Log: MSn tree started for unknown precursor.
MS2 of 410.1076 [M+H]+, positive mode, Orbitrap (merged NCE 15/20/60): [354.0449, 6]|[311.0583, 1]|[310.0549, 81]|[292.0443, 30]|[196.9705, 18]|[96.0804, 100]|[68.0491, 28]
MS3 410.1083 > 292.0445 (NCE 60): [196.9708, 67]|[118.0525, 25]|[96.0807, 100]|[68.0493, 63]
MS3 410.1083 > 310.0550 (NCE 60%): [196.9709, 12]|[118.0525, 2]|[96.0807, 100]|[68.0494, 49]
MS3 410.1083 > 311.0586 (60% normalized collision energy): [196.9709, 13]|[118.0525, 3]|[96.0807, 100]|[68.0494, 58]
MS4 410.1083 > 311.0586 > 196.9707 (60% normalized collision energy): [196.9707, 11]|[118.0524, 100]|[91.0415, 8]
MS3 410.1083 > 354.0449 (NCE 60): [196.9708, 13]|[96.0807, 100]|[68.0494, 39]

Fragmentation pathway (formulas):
C18H25BrN3O3+ -(C5H10O3)-> C13H15BrN3+
C18H25BrN3O3+ -(C5H8O2)-> C13H17BrN3O+
C18H25BrN3O3+ -(C4H8)-> C14H17BrN3O3+
Question: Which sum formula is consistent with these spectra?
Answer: C18H24BrN3O3
Question: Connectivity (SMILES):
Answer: CC(C)(C)OC(=O)N1C2CCC(C2)C1C(=O)Nc1ccc(Br)cc1N
